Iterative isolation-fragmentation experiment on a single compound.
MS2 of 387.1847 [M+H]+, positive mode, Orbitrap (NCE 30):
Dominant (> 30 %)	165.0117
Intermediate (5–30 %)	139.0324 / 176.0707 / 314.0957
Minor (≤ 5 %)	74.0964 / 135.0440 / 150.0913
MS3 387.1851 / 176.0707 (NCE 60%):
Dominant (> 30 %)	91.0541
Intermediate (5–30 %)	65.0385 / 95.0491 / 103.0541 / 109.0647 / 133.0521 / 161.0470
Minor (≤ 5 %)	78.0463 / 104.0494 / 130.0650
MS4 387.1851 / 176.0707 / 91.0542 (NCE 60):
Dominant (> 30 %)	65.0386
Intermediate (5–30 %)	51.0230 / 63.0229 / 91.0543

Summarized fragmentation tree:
C20H27N4O2S+, minus C10H17N3S gives C10H10NO2+, minus C3H3NO2 gives C7H7+
formula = C20H26N4O2S
smiles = CCN(CC)C(CNC(=O)c1sc2nccn2c1C)c1cccc(OC)c1
